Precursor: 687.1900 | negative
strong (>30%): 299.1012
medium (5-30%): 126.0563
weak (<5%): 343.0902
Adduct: [2M-H]-
Formula: C15H15F3N2O4
Fragments: 299.1012 C14H14F3N2O2-; 126.0563 C6H8NO2-
Smiles: CC(C(=O)O)C(=O)NC1CCN(c2ccccc2C(F)(F)F)C1=O
Instrument: Bruker timsTOF Pro 2
Collision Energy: 40 eV
Ccs: 237.4
